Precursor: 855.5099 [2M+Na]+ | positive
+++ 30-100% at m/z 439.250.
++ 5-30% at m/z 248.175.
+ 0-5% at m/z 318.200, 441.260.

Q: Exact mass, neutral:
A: 416.2588
Q: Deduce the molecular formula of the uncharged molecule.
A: C23H33FN4O2
Q: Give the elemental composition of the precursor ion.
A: C46H66F2N8NaO4+
Q: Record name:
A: 4-[2-(4-methylpiperazin-1-yl)-2-oxoethyl]-N-[(1r,3r)-3-(3-fluorophenyl)cyclobutyl]piperidine-1-carboxamide
Q: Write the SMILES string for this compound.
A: CN1CCN(C(=O)CC2CCN(C(=O)NC3CC(c4cccc(F)c4)C3)CC2)CC1
Q: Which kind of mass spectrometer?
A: Bruker timsTOF Pro 2
Q: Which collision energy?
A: 60 eV
Q: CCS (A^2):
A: 284.8
